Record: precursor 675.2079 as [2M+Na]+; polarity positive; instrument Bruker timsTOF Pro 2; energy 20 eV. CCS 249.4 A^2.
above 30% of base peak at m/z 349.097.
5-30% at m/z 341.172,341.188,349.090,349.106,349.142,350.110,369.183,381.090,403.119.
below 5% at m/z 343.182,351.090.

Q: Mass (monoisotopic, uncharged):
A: 326.1089
Q: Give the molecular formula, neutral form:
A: C18H18N2O2S
